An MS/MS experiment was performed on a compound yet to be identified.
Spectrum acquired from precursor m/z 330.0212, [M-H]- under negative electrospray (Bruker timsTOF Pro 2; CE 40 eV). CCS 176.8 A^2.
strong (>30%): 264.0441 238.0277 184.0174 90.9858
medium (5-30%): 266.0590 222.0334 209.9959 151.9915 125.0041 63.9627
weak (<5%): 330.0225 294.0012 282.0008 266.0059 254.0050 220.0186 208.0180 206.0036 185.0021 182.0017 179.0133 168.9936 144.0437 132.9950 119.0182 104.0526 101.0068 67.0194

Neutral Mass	331.0281
Precursor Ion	C13H13ClNO5S-
Fragments	266.0590 C13H13ClNO3-, 264.0441 C13H11ClNO3-, 238.0277 C11H9ClNO3-, 184.0174 C8H7ClNO2-, 90.9858 C2H3O2S-
Neutral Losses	O2S (sulfur dioxide) to 266.0590
Formula	C13H14ClNO5S
Rdbe	7
Groups	ester; amide; sulfone; methoxy; benzene ring; aryl chloride
Smiles	c1(C(=O)OC)cc(NC(=O)C2CCS(=O)(=O)C2)ccc1Cl
